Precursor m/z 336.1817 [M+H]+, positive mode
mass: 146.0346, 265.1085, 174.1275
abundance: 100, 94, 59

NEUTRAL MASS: 335.1746
FORMULA: C19H21N5O
GROUPS: amide; tertiary amine; benzene ring; pyrrolidine; pyrazole
SMILES: c12cnccn1ncc2C(=O)NC(CN1CCCC1)c1ccccc1
INSTRUMENT: Orbitrap ID-X
COLLISION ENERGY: NCE 30
